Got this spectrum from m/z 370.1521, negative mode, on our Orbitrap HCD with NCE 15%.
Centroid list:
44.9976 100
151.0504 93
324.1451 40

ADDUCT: [M+HCOO]-
NEUTRAL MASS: 325.1539
FORMULA: C17H19N5O2
FRAGMENTS: 324.1451 C17H18N5O2-
GROUPS: amide, methoxy, pyridine, imidazole
SMILES: CCn1c(CCNC(=O)c2ccc(OC)nc2)nc2cccnc21
